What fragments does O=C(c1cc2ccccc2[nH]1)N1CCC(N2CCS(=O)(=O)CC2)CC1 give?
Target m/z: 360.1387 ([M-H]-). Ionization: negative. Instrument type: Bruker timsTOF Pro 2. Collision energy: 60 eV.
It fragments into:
<pre>
63.963 : 0.084 = O2S-
78.986 : 0.456 = CH3O2S-
115.043 : 0.189 = C8H5N-
116.051 : 1.000 = C8H6N-
129.059 : 0.068
159.057 : 0.183 = C9H7N2O-
171.057 : 0.092 = C10H7N2O-
242.130 : 0.176 = C14H16N3O-
</pre>
CCS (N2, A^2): 194.8
